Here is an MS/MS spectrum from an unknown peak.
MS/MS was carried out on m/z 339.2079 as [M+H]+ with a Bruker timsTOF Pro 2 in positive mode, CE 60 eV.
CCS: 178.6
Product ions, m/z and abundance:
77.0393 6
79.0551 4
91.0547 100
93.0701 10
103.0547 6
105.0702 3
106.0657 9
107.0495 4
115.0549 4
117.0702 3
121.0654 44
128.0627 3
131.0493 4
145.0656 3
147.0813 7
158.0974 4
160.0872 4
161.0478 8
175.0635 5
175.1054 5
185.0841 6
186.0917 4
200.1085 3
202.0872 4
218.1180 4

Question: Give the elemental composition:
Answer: C21H26N2O2
Question: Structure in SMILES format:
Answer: c1(OC)ccccc1CC1CCCN1C(=O)CC(N)c1ccccc1
